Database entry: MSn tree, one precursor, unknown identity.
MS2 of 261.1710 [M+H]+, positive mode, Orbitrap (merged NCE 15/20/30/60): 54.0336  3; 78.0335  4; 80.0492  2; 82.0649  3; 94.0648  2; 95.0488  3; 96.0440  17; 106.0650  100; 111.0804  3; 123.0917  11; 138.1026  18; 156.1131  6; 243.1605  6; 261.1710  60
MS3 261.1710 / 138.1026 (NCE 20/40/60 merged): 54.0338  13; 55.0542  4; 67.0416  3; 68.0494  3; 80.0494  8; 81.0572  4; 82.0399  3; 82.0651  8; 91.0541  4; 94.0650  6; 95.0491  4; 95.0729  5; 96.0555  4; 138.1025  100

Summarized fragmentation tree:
C14H21N4O+, minus C7H9NO gives C7H12N3+
1. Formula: C14H20N4O
2. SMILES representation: CC(C)C(O)Cc1cn(C(C)c2ccccn2)nn1
